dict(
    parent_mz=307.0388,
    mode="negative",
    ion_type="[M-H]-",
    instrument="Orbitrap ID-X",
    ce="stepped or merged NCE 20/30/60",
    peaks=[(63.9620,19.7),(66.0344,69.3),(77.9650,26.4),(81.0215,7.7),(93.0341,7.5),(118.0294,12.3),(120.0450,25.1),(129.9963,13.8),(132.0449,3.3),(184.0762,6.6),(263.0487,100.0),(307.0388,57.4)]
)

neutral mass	308.0467
candidate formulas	C10H16ClF3O3S (0.0 ppm), C13H12N2O5S (-2.0 ppm), C14H13FN2OS2 (+2.4 ppm); 39 CHNOPSFCl formulas within 5 ppm
formula	C13H12N2O5S
groups	carboxylic acid; sulfonamide; benzene ring
smiles	c1(S(=O)(=O)NC2COc3ccccc32)c[nH]c(C(=O)O)c1
